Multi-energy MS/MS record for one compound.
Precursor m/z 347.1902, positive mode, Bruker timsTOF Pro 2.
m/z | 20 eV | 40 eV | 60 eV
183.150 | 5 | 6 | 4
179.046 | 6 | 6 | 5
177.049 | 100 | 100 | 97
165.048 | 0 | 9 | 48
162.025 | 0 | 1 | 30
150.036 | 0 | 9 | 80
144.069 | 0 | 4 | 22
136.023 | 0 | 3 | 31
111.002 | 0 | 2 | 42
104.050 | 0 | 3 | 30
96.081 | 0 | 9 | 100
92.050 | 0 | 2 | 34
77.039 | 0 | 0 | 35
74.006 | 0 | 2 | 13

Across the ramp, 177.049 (C9H9N2S+) is the base peak at the low end and 96.081 (C6H10N+) at the high end.
Question: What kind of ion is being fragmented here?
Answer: [M+H]+
Question: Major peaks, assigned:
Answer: 177.049 C9H9N2S+, 165.048 C8H9N2S+, 162.025 C8H6N2S+, 96.081 C6H10N+, 92.050 C6H6N+, 77.039 C6H5+
Question: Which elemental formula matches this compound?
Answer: C18H26N4OS
Question: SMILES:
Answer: C1CCC(NC(=O)CCC)CN1Cc1c(C2CC2)nc2sccn12
